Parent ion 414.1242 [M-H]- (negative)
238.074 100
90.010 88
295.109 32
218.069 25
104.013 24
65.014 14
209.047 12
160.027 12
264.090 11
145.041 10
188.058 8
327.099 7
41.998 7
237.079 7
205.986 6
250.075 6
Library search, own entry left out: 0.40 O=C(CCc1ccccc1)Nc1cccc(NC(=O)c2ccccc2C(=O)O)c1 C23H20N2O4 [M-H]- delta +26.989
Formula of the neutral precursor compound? C19H21N5O4S
Structure, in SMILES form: N#Cc1c(N2CCOCC2)n[nH]c1NC(=O)c1ccc(S(=O)(=O)CC2CC2)cc1
Instrument: Orbitrap ID-X
Which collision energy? 60% (normalized)
